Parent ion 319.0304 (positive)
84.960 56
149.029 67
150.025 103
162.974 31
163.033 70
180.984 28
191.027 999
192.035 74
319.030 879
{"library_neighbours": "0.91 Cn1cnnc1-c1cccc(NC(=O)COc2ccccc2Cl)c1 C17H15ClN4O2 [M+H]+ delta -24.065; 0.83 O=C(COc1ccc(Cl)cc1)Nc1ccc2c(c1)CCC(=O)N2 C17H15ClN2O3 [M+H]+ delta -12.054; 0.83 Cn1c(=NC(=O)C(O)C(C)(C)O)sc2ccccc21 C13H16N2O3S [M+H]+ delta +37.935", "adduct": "[M+H]+", "candidate_formulas": "C15H11ClN2O2S (+0.5 ppm), C10H14ClF2O5P (-1.3 ppm), C8H11ClN8S2 (-1.7 ppm), C9H12F2O8S (+3.2 ppm), C9H6N10S2 (+4.1 ppm); 47 CHNOPSFCl formulas within 5 ppm", "formula": "C15H11ClN2O2S", "fragments": "192.035 C9H8N2OS+, 191.027 C9H7N2OS+, 150.025 C7H6N2S+", "groups": "amide; benzene ring; thiazole; aryl chloride", "smiles": "c1cc(OCC(=O)Nc2ccc3ncsc3c2)ccc1Cl", "instrument": "Orbitrap ID-X", "collision_energy": "NCE 20/45/60 merged"}
